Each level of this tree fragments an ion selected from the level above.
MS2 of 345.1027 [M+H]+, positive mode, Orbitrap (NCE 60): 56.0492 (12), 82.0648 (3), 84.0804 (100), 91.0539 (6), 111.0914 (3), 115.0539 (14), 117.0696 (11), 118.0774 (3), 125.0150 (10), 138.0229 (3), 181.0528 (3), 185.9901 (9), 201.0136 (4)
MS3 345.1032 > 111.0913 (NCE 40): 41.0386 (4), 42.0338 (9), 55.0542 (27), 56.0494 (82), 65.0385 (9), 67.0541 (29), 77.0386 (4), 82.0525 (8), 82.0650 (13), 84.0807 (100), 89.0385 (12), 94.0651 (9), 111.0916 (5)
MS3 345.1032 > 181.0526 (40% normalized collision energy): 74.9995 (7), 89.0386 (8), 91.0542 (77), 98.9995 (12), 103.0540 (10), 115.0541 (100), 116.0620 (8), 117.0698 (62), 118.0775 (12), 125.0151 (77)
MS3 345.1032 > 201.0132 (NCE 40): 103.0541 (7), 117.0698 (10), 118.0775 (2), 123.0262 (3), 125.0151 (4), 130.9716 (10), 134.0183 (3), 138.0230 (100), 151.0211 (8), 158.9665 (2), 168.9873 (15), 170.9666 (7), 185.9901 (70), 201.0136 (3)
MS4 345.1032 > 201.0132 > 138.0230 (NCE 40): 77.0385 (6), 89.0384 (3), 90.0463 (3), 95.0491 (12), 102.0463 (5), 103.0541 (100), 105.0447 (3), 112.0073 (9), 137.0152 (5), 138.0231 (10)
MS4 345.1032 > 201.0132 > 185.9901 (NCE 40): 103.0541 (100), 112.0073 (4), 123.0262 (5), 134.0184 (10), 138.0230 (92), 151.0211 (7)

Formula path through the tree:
C15H22ClN2O3S+ -(C9H11ClO3S)-> C6H11N2+
C15H22ClN2O3S+ -(C6H12N2O2)-> C9H10ClOS+ -(CH3OS)-> C8H7Cl+
C15H22ClN2O3S+ -(C6H12N2O2)-> C9H10ClOS+ -(CH3)-> C8H7ClOS+
{"formula": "C15H21ClN2O3S", "smiles": "CC(C)c1ccc(Cl)c(S(=O)(=O)NC2CCCCNC2=O)c1"}
